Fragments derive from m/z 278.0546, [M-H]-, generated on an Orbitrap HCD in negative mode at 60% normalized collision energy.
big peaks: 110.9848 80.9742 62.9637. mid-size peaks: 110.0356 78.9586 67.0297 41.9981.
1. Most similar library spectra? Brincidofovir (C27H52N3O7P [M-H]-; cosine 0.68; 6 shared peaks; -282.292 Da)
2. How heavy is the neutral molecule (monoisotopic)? 279.0620
3. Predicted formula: C8H14N3O6P
4. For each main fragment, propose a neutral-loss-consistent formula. 110.9848 CH4O4P-; 80.9742 H2O3P-; 78.9586 O3P-; 62.9637 O2P-; 41.9981 CNO-
5. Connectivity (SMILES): Nc1ccn(CC(CO)OCP(=O)(O)O)c(=O)n1
6. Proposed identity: Cidofovir
